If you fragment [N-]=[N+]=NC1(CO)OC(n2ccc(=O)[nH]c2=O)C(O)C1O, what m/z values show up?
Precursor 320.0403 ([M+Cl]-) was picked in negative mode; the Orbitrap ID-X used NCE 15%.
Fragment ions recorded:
86.0242, 8 | 111.0195, 100 [C4H3N2O2-] | 129.0188, 11 | 153.0300, 18 [C6H5N2O3-] | 164.9953, 4 | 197.0554, 2 [C6H7N5O3-] | 198.0401, 8 | 223.0354, 4 [C9H7N2O5-] | 241.0456, 18 [C9H9N2O6-] | 277.0235, 2 | 284.0627, 77 [C9H10N5O6-] | 320.0390, 18
